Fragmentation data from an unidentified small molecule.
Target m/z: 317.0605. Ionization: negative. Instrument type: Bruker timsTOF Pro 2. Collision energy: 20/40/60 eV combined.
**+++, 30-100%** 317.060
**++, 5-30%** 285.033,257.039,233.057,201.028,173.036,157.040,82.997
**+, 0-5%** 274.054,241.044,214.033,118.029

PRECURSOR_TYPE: [M-H]-
So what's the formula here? C15H14N2O4S
Structure, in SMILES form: COC(=O)CNC(=O)c1ccc(NC(=O)c2ccsc2)cc1
